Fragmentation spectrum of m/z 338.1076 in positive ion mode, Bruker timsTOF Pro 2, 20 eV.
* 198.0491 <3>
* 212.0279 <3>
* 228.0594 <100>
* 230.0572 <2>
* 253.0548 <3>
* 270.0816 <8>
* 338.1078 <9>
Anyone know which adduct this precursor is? [M+H]+. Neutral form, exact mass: 337.0993. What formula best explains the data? C16H17ClFN3O2. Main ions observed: 270.0816 C12H14ClFN3O+, 228.0594 C11H12ClFNO+, 198.0491 C10H10ClFN+. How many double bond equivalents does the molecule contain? 9. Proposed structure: Fc1ccc(C2CN(Cc3noc(C4CC4)n3)CCO2)cc1Cl. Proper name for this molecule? 2-(3-chloro-4-fluorophenyl)-4-[(5-cyclopropyl-1,2,4-oxadiazol-3-yl)methyl]morpholine.
